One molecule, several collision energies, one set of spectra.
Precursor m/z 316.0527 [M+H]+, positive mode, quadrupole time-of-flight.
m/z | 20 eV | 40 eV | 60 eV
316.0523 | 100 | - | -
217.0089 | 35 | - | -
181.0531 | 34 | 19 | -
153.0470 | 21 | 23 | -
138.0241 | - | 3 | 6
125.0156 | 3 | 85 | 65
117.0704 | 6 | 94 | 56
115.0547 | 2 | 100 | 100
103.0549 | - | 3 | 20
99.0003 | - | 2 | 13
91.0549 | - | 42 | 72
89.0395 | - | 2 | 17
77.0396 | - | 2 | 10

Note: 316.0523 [C12H15ClN3O3S+] is the top peak at low CE, replaced by 115.0547 [C9H7+] once the energy is high.
1. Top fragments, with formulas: 217.0089 C9H10ClO2S+, 153.0470 C9H10Cl+, 125.0156 C7H6Cl+, 117.0704 C9H9+, 115.0547 C9H7+, 103.0549 C8H7+, 91.0549 C7H7+, 77.0396 C6H5+
2. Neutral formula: C12H14ClN3O3S
3. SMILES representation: Cc1nnc(NS(=O)(=O)c2cc(C(C)C)ccc2Cl)o1
